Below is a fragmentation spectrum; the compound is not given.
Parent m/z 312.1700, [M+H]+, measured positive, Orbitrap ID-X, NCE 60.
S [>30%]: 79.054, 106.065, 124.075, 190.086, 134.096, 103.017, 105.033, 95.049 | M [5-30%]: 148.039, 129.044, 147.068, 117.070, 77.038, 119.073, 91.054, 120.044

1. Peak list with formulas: 190.086 C11H12NO2+; 106.065 C7H8N+; 79.054 C6H7+
2. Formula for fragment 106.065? C7H8N+
3. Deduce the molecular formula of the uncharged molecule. C18H21N3O2
4. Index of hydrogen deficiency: 10
5. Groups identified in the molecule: amide, benzene ring, pyridine
6. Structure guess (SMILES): Cc1cc(C)nc(NC(=O)c2ccc(C(=O)NC(C)C)cc2)c1
